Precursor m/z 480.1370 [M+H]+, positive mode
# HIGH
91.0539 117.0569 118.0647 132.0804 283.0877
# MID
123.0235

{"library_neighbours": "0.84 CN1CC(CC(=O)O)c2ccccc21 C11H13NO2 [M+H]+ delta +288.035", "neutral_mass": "479.1315", "candidate_formulas": "C10H27Cl2F3N9O3P (-1.3 ppm), C25H22FN3O4S (-3.7 ppm), C16H24ClF5N5O2P (+4.4 ppm), C25H19F6NO2 (-4.7 ppm), C19H22ClN7O6 (-4.8 ppm); 175 CHNOPSFCl formulas within 5 ppm", "formula": "C25H22FN3O4S", "precursor_ion": "C25H23FN3O4S+", "fragments": "132.0804 C9H10N+, 118.0647 C8H8N+, 91.0539 C7H7+", "diagnostic_ions": "91.0539 = benzyl/tropylium", "groups": "amide, lactam, aniline nitrogen, sulfonamide, benzene ring, aryl fluoride", "smiles": "CC1Cc2ccccc2N1S(=O)(=O)c1ccc(F)c(C(=O)Nc2ccc3c(c2)CCC(=O)N3)c1", "instrument": "Orbitrap ID-X", "collision_energy": "NCE 60"}
